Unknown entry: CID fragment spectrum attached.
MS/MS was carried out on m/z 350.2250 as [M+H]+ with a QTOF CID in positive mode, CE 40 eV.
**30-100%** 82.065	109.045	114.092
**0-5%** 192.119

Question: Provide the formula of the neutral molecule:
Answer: C19H28FN3O2
Question: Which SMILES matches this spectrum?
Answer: C(c1ccc(F)cc1)N1CCC(NC(=O)C2CC(OC)CN2C)CC1
Question: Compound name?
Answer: (2S,4S)-N-{1-[(4-fluorophenyl)methyl]piperidin-4-yl}-4-methoxy-1-methylpyrrolidine-2-carboxamide
